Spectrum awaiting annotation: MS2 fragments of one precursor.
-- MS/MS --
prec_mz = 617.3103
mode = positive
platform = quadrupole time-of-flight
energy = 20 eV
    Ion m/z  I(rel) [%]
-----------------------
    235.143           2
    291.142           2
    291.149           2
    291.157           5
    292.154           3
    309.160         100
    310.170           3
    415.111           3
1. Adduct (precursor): [2M+H]+
2. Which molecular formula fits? C19H20N2O2
3. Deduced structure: CCn1cc(C(=O)NCc2cccc(CO)c2)c2ccccc21
